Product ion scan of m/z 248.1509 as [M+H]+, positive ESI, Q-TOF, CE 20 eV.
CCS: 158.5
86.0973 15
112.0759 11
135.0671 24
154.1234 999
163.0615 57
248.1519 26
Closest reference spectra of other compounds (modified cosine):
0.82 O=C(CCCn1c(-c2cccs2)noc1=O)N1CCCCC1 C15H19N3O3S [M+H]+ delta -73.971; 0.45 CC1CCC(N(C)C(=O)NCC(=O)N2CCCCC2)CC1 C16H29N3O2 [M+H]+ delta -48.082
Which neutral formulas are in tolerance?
C12H17N5O (+1.3 ppm), C12H25NS2 (+3.2 ppm), C11H21NO5 (+6.7 ppm); 7 CHNOPSFCl formulas within 10 ppm
Which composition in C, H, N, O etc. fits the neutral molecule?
C12H17N5O
Major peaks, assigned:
163.0615 C7H7N4O+; 154.1234 C9H16NO+
Degree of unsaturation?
7
Tentative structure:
N#Cc1ncn(CCCC(=O)N2CCCCC2)n1
Compound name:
1-[4-oxo-4-(piperidin-1-yl)butyl]-1H-1,2,4-triazole-3-carbonitrile
